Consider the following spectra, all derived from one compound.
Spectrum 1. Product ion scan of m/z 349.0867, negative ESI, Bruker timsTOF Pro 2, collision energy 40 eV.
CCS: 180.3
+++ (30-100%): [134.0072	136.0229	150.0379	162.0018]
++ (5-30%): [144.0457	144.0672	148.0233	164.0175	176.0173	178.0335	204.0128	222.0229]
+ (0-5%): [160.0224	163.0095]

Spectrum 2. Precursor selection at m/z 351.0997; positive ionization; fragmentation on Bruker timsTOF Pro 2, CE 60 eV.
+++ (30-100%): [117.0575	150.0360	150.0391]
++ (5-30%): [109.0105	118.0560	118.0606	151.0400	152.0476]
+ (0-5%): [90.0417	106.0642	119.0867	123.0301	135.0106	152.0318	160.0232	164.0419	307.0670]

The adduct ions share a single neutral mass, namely 350.0940 from 349.0867 as [M-H]-, 350.0924 from 351.0997 as [M+H]+.
formula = C16H18N2O5S
fragments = from the [M-H]- precursor, 162.0018 C8H4NOS-; 150.0379 C8H8NS-; 144.0457 C9H6NO-; 136.0229 C7H6NS-; 134.0072 C7H4NS-
name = 2-{4-[2-(3-oxo-3,4-dihydro-2H-1,4-benzothiazin-4-yl)acetyl]morpholin-2-yl}acetic acid
smiles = O=C(O)CC1CN(C(=O)CN2C(=O)CSc3ccccc32)CCO1
